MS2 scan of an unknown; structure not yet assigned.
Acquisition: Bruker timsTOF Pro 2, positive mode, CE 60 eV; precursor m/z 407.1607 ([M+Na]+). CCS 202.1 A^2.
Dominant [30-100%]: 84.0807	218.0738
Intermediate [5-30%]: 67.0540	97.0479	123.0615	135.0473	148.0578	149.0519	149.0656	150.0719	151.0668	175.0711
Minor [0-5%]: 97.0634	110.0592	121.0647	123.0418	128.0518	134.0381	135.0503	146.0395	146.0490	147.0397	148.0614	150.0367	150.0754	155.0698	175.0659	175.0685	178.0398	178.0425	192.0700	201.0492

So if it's [M+Na]+, the molecule itself is 407.1607 - 22.9892 = 384.1715 Da.
Accurate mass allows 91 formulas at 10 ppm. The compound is C19H21FN6O2 (+1.2 ppm, 12 rings plus double bonds).
Consistent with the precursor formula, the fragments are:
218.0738 C11H9FN3O+, loss of C8H12N3NaO
175.0659 C10H8FN2+, loss of C9H13N4NaO2
110.0592 C6H8NO+, loss of C13H13FN5NaO
84.0807 C5H10N+, loss of C14H11FN5NaO2
67.0540 C5H7+, loss of C14H14FN6NaO2
Taken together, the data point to Cc1nc(C2(NC(=O)Nc3cc(C)n(-c4cccc(F)c4)n3)CCCC2)no1 (C19H21FN6O2).
